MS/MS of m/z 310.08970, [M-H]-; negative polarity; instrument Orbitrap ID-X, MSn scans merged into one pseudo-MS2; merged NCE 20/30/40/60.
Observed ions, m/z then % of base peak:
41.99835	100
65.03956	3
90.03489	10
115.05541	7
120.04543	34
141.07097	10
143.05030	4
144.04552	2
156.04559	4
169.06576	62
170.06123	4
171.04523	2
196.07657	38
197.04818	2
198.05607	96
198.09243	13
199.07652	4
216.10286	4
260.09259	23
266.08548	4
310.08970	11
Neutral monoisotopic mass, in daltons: 311.0969. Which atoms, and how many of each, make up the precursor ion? C15H14F2NO4-. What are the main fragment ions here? 260.09259 C14H14NO4-, 198.05607 C12H8NO2-, 196.07657 C13H10NO-, 120.04543 C7H6NO-, 41.99835 CNO-. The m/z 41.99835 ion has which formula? CNO-. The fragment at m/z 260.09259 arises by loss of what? CF2. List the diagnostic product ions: 41.99835 = cyanate. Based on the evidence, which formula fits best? C15H15F2NO4. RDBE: 8. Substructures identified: carboxylic acid, amide, benzene ring. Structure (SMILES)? O=C(O)c1cccc(C(=O)NCC23OCCCC2C3(F)F)c1.
